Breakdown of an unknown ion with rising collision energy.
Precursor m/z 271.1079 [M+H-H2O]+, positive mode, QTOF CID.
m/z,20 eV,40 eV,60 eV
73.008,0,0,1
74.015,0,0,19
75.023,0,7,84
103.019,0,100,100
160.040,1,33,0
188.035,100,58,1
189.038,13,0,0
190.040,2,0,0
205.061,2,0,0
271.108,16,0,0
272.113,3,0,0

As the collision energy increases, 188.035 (C10H6NO3+) gives way to 103.019 (C7H3O+) as the dominant ion.
{"fragments": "188.035 C10H6NO3+, 160.040 C9H6NO2+, 103.019 C7H3O+, 75.023 C6H3+, 74.015 C6H2+", "formula": "C15H16N2O4", "smiles": "CN1C(=O)c2ccc(C(=O)NC3CC(C)(O)C3)cc2C1=O"}
